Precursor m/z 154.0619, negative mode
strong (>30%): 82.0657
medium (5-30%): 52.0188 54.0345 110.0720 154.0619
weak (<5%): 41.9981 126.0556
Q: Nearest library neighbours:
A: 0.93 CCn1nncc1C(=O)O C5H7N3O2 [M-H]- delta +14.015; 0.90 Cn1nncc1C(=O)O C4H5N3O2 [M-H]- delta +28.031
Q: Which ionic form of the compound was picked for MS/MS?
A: [M-H]-
Q: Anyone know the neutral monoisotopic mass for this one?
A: 155.0695
Q: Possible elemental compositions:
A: C6H9N3O2 (-1.9 ppm)
Q: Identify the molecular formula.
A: C6H9N3O2
Q: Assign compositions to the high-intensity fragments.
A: 110.0720 C5H8N3-
Q: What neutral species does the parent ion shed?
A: CO2 (carbon dioxide) to 110.0720
Q: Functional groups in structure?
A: carboxylic acid
Q: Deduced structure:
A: CCn1nnc(C)c1C(=O)O
Q: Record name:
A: 1-ethyl-4-methyl-1H-1,2,3-triazole-5-carboxylic acid
Q: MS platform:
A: Orbitrap ID-X
Q: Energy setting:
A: merged NCE 15/20/60
